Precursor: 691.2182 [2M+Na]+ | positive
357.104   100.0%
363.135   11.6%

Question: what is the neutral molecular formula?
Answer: C14H17F3N2O4
Question: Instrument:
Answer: Bruker timsTOF Pro 2
Question: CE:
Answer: stepped 20/40/60 eV
Question: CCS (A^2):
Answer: 251.6
